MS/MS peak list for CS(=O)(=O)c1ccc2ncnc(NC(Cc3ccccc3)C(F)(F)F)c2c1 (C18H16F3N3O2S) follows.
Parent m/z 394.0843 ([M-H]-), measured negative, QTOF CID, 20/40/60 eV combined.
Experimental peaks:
mzs: [140.0251, 170.0356, 199.0553, 204.0378, 224.0443, 233.0261, 240.0394, 275.0866, 288.0061, 303.0299, 354.0713, 394.0850]
intensities: [66, 65, 115, 93, 164, 60, 70, 115, 152, 241, 95, 1000]
ann: ["C8H2N3-", null, null, "C10H4F2N3-", "C10H5F3N3-", null, null, null, "C10H5F3N3O2S-", null, "C18H13FN3O2S-", "C18H15F3N3O2S-"]
Ion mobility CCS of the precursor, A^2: 185.9
